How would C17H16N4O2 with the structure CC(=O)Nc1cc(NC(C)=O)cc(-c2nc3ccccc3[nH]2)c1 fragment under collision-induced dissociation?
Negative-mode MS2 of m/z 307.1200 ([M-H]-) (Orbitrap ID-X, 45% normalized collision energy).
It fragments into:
# Dominant, 30-100%
265.1085 223.0981
# Intermediate, 5-30%
307.1192 182.0715
# Minor, 0-5%
206.0714
